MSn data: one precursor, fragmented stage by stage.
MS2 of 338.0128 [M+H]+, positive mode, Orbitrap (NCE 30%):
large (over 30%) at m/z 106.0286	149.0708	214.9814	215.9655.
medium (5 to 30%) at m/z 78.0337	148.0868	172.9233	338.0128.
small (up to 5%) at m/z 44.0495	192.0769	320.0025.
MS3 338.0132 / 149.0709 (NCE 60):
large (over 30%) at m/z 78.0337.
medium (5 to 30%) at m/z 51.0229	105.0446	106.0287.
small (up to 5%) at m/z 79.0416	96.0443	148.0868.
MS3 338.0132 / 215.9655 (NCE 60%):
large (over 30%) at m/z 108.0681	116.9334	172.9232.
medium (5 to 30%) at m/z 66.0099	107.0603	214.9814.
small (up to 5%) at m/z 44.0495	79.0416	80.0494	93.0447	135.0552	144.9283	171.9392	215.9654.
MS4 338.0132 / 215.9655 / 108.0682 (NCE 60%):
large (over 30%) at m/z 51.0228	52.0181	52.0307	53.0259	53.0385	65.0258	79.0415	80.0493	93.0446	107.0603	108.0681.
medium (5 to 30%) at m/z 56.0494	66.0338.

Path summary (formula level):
C13H13BrN3O3+, minus C5H4BrNO2 gives C8H9N2O+
C13H13BrN3O3+, minus C6H6N2O gives C7H7BrNO2+
Q: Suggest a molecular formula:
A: C13H12BrN3O3
Q: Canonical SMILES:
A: O=C(NCCNC(=O)c1ccc(Br)o1)c1cccnc1
